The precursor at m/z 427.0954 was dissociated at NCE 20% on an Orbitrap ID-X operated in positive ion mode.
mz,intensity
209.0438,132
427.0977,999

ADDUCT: [M+Na]+
FORMULA: C20H16N6O2S
SMILES: Nc1c(C(=O)Nc2cccc(NC(=O)c3cccs3)c2)cnn1-c1ccccn1
